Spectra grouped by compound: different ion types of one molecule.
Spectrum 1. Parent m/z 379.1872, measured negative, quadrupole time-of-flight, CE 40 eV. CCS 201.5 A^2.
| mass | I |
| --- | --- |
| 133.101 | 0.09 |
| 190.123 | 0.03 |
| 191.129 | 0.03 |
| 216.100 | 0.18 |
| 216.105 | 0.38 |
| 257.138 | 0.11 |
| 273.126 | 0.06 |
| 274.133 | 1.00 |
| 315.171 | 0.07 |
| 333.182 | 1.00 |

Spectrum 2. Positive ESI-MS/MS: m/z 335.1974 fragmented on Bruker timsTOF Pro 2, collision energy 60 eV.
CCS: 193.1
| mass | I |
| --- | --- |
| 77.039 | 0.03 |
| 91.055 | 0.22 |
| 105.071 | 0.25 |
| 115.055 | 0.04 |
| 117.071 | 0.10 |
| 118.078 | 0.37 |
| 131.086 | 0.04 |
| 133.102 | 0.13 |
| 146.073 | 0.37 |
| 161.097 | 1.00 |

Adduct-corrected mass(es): 334.1890 from 379.1872 as [M+HCOO]-; 334.1901 from 335.1974 as [M+H]+.
- Based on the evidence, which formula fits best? C18H26N2O4
- Which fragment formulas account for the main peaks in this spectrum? from the [M+HCOO]- precursor, 333.182 C18H25N2O4-, 315.171 C18H23N2O3-, 273.126 C15H17N2O3-, 216.105 C13H14NO2-, 133.101 C10H13-
- SMILES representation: CC(C)(C)c1ccc(C(=O)NCC(=O)NCC2OCCCO2)cc1
